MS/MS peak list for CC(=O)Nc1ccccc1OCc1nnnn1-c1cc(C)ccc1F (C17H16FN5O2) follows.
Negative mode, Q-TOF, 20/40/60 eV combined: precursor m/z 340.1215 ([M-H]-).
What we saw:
297.1040 ... 21
255.0939 ... 48
235.0873 ... 8
207.0924 ... 19
150.0559 ... 25 (C8H8NO2-)
149.0516 ... 16
124.0571 ... 100
108.0453 ... 44 (C6H6NO-)
CCS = 168.9
